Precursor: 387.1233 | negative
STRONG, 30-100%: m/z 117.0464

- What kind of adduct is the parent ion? [M+HCOO]-
- Predicted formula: C18H19ClN4O
- Proposed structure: O=C(NCCCn1cnc2ccccc21)NCc1ccc(Cl)cc1
- Which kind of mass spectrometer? Bruker timsTOF Pro 2
- Collision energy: 40 eV
- CCS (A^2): 196.2
